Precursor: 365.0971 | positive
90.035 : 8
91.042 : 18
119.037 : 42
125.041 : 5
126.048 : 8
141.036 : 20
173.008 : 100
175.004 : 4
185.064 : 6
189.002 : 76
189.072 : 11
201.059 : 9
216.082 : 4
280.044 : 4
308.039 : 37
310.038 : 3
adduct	[M+H]+
formula	C17H17FN2O4S
fragments	308.039 C14H11FNO4S+, 189.002 C7H6FO3S+, 173.008 C7H6FO2S+
smiles	c1c(NS(=O)(=O)c2ccc(OC)cc2F)cccc1C(=O)NC1CC1
name	N-cyclopropyl-3-(2-fluoro-4-methoxybenzenesulfonamido)benzamide
instrument	Bruker timsTOF Pro 2
collision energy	40 eV
ccs	185.7
